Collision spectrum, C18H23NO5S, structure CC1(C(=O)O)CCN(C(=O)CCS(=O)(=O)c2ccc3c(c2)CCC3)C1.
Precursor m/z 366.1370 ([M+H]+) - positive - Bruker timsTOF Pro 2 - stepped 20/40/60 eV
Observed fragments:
+ (up to 5%): 82.0651 [C5H8N+] 93.0698 103.0544 [C8H7+] 147.0260 [C9H7S+] | ++ (5 to 30%): 112.0758 [C6H10NO+] 115.0544 [C9H7+] 116.0623 [C9H8+] 130.0866 [C6H12NO2+] 137.0424 [C8H9S+] 138.0915 [C8H12NO+] 167.0342 237.0579 [C12H13O3S+] 320.1314 [C17H22NO3S+] | +++ (over 30%): 84.0807 [C5H10N+] 165.0372 [C9H9OS+] 184.0970 [C9H14NO3+] 366.1376 [C18H24NO5S+]
CCS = 190.2
